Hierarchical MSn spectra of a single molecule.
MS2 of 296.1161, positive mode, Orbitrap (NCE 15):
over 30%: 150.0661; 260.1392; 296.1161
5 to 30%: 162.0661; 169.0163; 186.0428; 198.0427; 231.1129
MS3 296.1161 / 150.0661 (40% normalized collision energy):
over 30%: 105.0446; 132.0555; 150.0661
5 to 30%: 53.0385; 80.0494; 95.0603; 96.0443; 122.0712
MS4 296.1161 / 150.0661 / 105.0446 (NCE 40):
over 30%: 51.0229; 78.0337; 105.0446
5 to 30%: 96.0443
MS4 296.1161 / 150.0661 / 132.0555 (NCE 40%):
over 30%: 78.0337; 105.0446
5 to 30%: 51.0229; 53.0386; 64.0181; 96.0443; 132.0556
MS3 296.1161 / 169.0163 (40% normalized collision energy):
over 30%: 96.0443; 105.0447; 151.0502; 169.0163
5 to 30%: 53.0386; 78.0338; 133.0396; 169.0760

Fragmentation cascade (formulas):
C14H19ClN3O2+, minus C7H11ClO gives C7H8N3O+, minus CH3NO gives C6H5N2+
C14H19ClN3O2+, minus C7H11ClO gives C7H8N3O+, minus H2O gives C7H6N3+
C14H19ClN3O2+, minus C7H13NO gives C7H6ClN2O+
{"adduct": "[M+H]+", "formula": "C14H18ClN3O2", "smiles": "Cc1c(Cl)cncc1NC(=O)N1CCC12CCOCC2"}
